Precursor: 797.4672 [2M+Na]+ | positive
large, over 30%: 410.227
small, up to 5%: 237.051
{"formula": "C19H29N7O2", "smiles": "CC1Cc2c(nn(C)c2C(=O)N2CCC(c3nc(N(C)C)n[nH]3)CC2)C(C)O1", "instrument": "Bruker timsTOF Pro 2", "collision_energy": "20/40/60 eV combined"}
